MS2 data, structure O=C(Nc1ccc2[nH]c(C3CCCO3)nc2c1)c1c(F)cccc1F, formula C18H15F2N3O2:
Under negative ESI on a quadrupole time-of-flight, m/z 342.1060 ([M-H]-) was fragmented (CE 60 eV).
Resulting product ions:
ABUNDANT at m/z 93.0153; 113.0212 [C6H3F2-].
LESS ABUNDANT at m/z 172.0540; 198.0655 [C11H8N3O-]; 198.0732; 223.0529; 223.0575; 224.0377; 228.0758 [C12H10N3O2-]; 236.0628 [C14H7FN3-]; 237.0695; 249.0717; 263.0873; 265.0650; 266.0738 [C15H9FN3O-]; 292.0887 [C17H11FN3O-].
CCS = 178.7
